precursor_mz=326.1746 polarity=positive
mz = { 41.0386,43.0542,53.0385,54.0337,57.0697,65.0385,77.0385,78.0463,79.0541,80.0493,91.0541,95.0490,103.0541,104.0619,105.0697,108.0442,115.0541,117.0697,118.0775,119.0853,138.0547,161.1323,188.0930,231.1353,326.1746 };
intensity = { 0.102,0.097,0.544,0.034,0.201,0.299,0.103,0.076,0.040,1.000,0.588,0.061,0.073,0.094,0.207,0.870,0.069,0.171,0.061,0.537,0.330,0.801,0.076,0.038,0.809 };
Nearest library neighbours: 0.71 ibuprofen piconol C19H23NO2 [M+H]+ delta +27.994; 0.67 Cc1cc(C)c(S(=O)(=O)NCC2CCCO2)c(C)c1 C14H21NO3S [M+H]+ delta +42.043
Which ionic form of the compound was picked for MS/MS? [M+H]+
Possible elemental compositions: C20H23NO3 (-1.4 ppm), C14H24N5O2P (+1.7 ppm), C11H25FN5O3P (-1.8 ppm), C13H20FN7O2 (+3.3 ppm), C17H24FNO4 (-5.0 ppm); 17 CHNOPSFCl formulas within 5 ppm
Suggest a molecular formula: C20H23NO3
Annotated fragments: 161.1323 C12H17+, 138.0547 C7H8NO2+, 119.0853 C9H11+, 108.0442 C6H6NO+, 105.0697 C8H9+, 91.0541 C7H7+, 80.0493 C5H6N+, 65.0385 C5H5+
Fingerprint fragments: 91.0541 = benzyl/tropylium; 77.0385 = phenyl; 57.0697 = butyl cation
Annotated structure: O1COc2cc(NC(=O)C(C)c3ccc(CC(C)C)cc3)ccc21
State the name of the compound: N-(1,3-benzodioxol-5-yl)-2-(4-isobutylphenyl)propanamide
Which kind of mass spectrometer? Orbitrap ID-X, MSn scans merged into one pseudo-MS2
CE: stepped or merged NCE 20/40/45/60
